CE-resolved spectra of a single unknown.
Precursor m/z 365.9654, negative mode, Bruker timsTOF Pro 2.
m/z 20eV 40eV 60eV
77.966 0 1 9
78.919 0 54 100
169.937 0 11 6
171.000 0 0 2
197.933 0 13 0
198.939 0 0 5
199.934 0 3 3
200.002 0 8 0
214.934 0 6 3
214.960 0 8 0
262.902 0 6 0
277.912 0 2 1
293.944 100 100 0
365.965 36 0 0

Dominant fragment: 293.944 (C8H9BrNO4S-) at low energy, 78.919 (Br-) at high energy.
Question: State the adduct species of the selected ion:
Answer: [M-H]-
Question: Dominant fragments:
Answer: 293.944 C8H9BrNO4S-, 197.933 C7H3BrO2-, 169.937 C6H3BrO-, 78.919 Br-
Question: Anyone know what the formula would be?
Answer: C11H14BrNO6S
Question: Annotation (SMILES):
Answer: COc1cc(S(=O)(=O)NCCC(=O)O)c(OC)cc1Br
Question: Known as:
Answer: 3-(4-bromo-2,5-dimethoxybenzenesulfonamido)propanoic acid
